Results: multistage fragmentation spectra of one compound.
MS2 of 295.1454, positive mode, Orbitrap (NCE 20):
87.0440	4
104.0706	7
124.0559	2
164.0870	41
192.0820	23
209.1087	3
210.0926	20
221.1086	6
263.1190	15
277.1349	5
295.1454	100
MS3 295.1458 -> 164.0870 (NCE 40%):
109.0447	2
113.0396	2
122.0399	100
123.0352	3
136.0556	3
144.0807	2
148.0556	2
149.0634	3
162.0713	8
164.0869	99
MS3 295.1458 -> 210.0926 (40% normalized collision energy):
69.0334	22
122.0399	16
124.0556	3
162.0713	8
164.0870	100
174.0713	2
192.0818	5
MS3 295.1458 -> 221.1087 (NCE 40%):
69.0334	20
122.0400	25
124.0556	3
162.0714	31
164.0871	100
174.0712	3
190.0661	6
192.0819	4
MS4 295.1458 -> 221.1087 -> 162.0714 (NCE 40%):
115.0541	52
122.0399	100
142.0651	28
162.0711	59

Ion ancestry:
C15H20FN2O3+ -(C5H9NO3)-> C10H11FN+
C15H20FN2O3+ -(C3H6O2)-> C12H14FN2O+ -(C2H5NO)-> C10H9FN+
Precursor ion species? [M+H]+. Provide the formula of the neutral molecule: C15H19FN2O3. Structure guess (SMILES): COC(=O)CCNC(=O)C1CCN(c2ccccc2F)C1.
